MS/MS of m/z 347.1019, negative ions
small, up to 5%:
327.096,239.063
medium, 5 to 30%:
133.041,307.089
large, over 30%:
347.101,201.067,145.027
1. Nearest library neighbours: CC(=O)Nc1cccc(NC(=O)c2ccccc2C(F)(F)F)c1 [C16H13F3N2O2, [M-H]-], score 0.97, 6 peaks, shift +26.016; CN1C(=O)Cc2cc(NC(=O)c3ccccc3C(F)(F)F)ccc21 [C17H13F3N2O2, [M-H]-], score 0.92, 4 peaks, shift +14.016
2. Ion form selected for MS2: [M-H]-
3. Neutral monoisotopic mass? 348.1086
4. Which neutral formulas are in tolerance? C12H23ClF2N2O3S (+1.7 ppm), C18H15F3N2O2 (+1.8 ppm), C12H18ClFN6O3 (-6.1 ppm); 98 CHNOPSFCl formulas within 10 ppm
5. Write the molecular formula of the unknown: C18H15F3N2O2
6. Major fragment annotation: 327.096 C18H13F2N2O2-, 307.089 C18H12FN2O2-, 201.067 C11H9N2O2-, 145.027 C7H4F3-, 133.041 C7H5N2O-
7. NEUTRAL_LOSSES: FH (hydrogen fluoride) to 327.096
8. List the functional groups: amide; benzene ring; trifluoromethyl
9. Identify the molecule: N-(3-cyclopropaneamidophenyl)-2-(trifluoromethyl)benzamide
10. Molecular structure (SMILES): O=C(Nc1cccc(NC(=O)C2CC2)c1)c1ccccc1C(F)(F)F
11. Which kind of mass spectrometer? Bruker timsTOF Pro 2
12. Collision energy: 20/40/60 eV combined
13. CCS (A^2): 181.0
